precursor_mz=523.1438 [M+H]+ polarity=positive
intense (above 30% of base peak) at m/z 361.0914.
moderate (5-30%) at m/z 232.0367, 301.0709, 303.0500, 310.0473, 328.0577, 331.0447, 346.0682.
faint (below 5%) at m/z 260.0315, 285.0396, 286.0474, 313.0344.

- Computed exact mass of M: 522.1373
- Formula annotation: C24H26O13
- Which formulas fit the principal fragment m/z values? 361.0914 C18H17O8+; 346.0682 C17H14O8+; 331.0447 C16H11O8+; 310.0473 C17H10O6+; 232.0367 C12H8O5+
- What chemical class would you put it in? Phenylpropanoids and polyketides > Isoflavonoids
- Natural-product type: Shikimates and Phenylpropanoids > Isoflavonoids
- Groups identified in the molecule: phenol; alcohol; methoxy; glycoside; benzene ring
- Molecular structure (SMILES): COc1cc(-c2coc3cc(OC4OC(CO)C(O)C(O)C4O)c(OC)c(O)c3c2=O)cc(O)c1OC
- Exam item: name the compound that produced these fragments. Iridin
- Reported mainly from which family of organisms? Iridaceae
- Which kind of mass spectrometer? Orbitrap ID-X, MSn scans merged into one pseudo-MS2
- Collision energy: merged NCE 15/20/40/60
